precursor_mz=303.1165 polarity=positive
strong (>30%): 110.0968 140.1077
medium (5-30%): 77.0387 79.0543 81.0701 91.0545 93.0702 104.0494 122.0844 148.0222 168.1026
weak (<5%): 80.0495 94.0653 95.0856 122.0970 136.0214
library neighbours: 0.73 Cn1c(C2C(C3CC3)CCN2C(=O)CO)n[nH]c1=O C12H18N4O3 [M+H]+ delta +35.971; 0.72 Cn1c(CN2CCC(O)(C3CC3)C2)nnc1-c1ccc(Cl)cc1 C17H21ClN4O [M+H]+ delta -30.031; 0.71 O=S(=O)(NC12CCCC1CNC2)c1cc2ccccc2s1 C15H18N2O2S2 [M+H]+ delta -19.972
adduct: [M+H]+
formula: C16H18N2O2S
smiles: O=C(O)C1C2CCCC2CN1Cc1nc2ccccc2s1
instrument: Bruker timsTOF Pro 2
collision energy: 60 eV
ccs: 167.0
